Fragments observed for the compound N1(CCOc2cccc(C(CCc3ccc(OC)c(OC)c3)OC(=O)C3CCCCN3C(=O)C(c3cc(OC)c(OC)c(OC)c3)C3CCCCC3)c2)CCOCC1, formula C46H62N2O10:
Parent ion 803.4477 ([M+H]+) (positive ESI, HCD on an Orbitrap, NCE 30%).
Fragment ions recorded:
mz,intensity,formula
151.0752,100,C9H11O2+
114.0913,91,C6H12NO+
130.0862,88,C6H12NO2+
384.2164,79,C23H30NO4+
263.1640,45,C16H23O3+
181.0860,17,C10H13O3+
95.0854,15,C7H11+
84.0806,9,C5H10N+
